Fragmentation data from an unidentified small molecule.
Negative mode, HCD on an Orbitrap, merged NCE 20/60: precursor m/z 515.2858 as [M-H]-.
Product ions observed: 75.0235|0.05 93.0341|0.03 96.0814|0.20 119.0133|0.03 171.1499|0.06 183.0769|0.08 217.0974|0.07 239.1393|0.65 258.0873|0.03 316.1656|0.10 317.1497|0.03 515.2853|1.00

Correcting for [M-H]-, the parent compound comes out at 515.2858 + 1.0073 = 516.2931 Da.
Within 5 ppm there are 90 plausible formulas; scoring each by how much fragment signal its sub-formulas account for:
C20H37FN10O5 -0.3 ppm, 98%
C21H41N8O5P -1.3 ppm, 98%
C25H39F3N4O4 +1.4 ppm, 98%
C23H36N10O4 +1.9 ppm, 100%
C27H40N4O6 -3.3 ppm, 100%
C27H40N4O6 and C23H36N10O4 tie on the fragments. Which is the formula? C27H40N4O6 (-3.3 ppm, RDBE 10).
Diagnostic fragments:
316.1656 C17H22N3O3-, loss of C10H17NO3
239.1393 C12H19N2O3-, loss of C15H20N2O3
217.0974 C12H13N2O2-, loss of C15H26N2O4
183.0769 C8H11N2O3-, loss of C19H28N2O3
96.0814 C6H10N-, loss of C21H29N3O6
Verdict: DiBAC4(3), formula C27H40N4O6, SMILES N1(CCCC)C(=O)C(C=CC=C2C(=O)N(CCCC)C(=O)N(CCCC)C2=O)C(=O)N(CCCC)C1=O.
